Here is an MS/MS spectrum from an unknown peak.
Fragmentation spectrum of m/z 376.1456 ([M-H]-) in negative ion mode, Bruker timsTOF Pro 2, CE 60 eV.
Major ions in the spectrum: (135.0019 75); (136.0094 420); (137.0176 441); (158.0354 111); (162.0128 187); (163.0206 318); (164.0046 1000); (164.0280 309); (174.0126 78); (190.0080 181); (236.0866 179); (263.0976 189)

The [M-H]- assignment implies a neutral mass of 376.1456 + 1.0073 = 377.1529 Da.
Taking C17H23N5O3S from the 92 candidates at 10 ppm (+1.9 ppm error, RDBE 9).
Key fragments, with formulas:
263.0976 C12H15N4OS-, loss of C5H7NO2
236.0866 C11H14N3OS-, loss of C6H8N2O2
190.0080 C8H4N3OS-, loss of C9H18N2O2
164.0280 C7H6N3S-, loss of C10H16N2O3
162.0128 C7H4N3S-, loss of C10H18N2O3
Rough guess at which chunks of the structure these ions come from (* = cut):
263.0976 *Nc1nc2ccc(NC(=O)C(CCC)N*)cc2s1
236.0866 *Nc1ccc2nc(NC(=O)CCC)sc2c1
164.0280 *Nc1ccc2nc(N*)sc2c1
162.0128 *Nc1ccc2nc(N*)sc2c1
Structure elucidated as CCCC(=O)Nc1nc2ccc(NC(=O)C(CCC)NC(N)=O)cc2s1; its formula is C17H23N5O3S.
